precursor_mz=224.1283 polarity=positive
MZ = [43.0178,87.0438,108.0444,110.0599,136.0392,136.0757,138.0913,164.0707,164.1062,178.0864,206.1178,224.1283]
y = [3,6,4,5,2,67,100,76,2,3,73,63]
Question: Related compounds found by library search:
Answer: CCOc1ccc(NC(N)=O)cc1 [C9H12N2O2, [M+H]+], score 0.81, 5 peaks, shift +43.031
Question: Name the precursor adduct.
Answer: [M+H]+
Question: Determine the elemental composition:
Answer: C12H17NO3
Question: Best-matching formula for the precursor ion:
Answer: C12H18NO3+
Question: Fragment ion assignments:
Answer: 206.1178 C12H16NO2+; 164.0707 C9H10NO2+; 138.0913 C8H12NO+; 136.0757 C8H10NO+; 87.0438 C4H7O2+
Question: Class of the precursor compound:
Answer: Benzene and substituted derivatives / Anilides
Question: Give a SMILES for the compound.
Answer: CCOc1ccc(NC(=O)CC(C)O)cc1
Question: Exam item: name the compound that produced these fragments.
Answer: Bucetin
Question: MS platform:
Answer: Orbitrap ID-X
Question: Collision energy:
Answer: NCE 15%
